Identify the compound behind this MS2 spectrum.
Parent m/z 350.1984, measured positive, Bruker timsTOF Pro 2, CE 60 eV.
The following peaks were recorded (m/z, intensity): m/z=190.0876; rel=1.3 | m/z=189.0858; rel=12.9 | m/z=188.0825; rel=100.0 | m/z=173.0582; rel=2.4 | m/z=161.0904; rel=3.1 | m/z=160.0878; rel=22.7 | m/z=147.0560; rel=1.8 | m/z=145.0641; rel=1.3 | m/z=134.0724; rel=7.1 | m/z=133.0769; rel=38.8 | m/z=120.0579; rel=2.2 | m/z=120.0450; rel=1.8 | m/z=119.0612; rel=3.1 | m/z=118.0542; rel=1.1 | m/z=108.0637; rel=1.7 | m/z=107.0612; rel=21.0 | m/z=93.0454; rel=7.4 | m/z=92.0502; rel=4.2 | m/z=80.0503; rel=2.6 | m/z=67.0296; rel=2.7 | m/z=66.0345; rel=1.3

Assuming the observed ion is [M+H]+, M is 350.1984 - 1.0073 = 349.1911 Da.
Exam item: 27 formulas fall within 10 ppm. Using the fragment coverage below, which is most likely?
C17H24FN5O2 -0.8 ppm, 92%
C18H28N3O2P -2.3 ppm, 92%
C20H23N5O +2.5 ppm, 91%
C19H28ClN3O -2.8 ppm, 91%
C17H27N5OS -7.2 ppm, 91%
Rather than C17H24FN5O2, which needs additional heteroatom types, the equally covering C20H23N5O is selected (+2.5 ppm, RDBE 12).
Main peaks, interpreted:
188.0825 C10H10N3O+, loss of C10H14N2
160.0878 C9H10N3+, loss of C11H14N2O
93.0454 C5H5N2+, loss of C15H19N3O
Suggested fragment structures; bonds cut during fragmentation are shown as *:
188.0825 *C(=O)c1c(C)nn2c(C)cc(C)nc12
160.0878 *c1c(C)nn2c(C)cc(C)nc12
Compound: Cc1cc(C)n2nc(C)c(C(=O)N3CC(N)C(c4ccccc4)C3)c2n1; Formula: C20H23N5O
